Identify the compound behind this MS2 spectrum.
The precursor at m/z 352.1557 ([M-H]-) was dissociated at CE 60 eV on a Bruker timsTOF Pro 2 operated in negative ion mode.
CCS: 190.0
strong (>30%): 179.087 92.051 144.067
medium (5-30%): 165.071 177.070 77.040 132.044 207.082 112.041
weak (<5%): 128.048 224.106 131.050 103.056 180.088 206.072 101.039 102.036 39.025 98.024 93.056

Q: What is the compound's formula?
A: C21H23NO4
Q: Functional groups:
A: carboxylic acid; amide; methoxy; benzene ring; pyrrolidine
Q: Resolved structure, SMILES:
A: COC1(C(=O)O)CCN(C(=O)CC(c2ccccc2)c2ccccc2)C1
Q: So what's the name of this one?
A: 1-(3,3-diphenylpropanoyl)-3-methoxypyrrolidine-3-carboxylic acid
